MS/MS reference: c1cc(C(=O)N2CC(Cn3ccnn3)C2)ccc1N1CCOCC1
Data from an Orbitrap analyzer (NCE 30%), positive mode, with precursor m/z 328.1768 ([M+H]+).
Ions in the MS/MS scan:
(140.0815 | 6)
(190.0862 | 100)
(203.1307 | 2)
(230.0925 | 11)
(328.1758 | 3)
